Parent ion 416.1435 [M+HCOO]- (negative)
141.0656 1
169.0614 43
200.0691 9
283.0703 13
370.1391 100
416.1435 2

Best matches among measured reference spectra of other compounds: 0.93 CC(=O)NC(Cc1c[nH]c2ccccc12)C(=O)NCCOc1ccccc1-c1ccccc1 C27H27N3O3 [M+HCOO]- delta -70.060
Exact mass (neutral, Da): 371.1457
Best-fit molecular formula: C17H20F3N3O3
Annotate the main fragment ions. 370.1391 C17H19F3N3O3-, 283.0703 C13H10F3N2O2-, 200.0691 C10H9F3N-, 169.0614 C7H9N2O3-
Annotated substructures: amide; urea; benzene ring; morpholine; trifluoromethyl
Elucidated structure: C1(NC(=O)NCC(=O)N2CCOCC2)CC1c1ccccc1C(F)(F)F
Which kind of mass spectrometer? Bruker timsTOF Pro 2
Energy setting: 20 eV
CCS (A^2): 195.2
